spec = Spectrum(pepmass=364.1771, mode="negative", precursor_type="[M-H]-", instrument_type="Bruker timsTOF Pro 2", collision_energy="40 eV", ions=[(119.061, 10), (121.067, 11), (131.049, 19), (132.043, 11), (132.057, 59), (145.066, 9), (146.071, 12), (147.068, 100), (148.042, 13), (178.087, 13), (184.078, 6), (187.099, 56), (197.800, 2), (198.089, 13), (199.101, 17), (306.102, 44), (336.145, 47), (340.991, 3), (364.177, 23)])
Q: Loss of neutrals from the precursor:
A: C2H4 (ethylene) to 336.145
Q: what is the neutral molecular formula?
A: C20H23N5O2
Q: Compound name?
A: 1-(3-ethoxybenzoyl)-N-{2-methylimidazo[1,2-b]pyridazin-6-yl}pyrrolidin-3-amine
Q: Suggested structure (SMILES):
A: CCOc1cccc(C(=O)N2CCC(Nc3ccc4nc(C)cn4n3)C2)c1
